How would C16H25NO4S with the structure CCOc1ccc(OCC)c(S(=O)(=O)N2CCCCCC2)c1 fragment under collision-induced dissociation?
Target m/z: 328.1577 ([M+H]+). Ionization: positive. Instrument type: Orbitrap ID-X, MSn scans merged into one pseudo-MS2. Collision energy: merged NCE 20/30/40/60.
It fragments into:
MZ 44.979 INT 10
MZ 55.054 INT 12 = C4H7+
MZ 56.049 INT 10 = C3H6N+
MZ 65.038 INT 12 = C5H5+
MZ 70.065 INT 19 = C4H8N+
MZ 81.033 INT 38
MZ 81.070 INT 18 = C6H9+
MZ 91.054 INT 12 = C7H7+
MZ 98.096 INT 48 = C6H12N+
MZ 100.112 INT 9 = C6H14N+
MZ 101.005 INT 12
MZ 109.028 INT 8
MZ 109.065 INT 11 = C7H9O+
MZ 129.000 INT 29 = C5H5O2S+
MZ 137.060 INT 43 = C8H9O2+
MZ 156.995 INT 69
MZ 165.091 INT 10 = C10H13O2+
MZ 185.027 INT 43 = C8H9O3S+
MZ 300.127 INT 11 = C14H22NO4S+
MZ 328.158 INT 100 = C16H26NO4S+
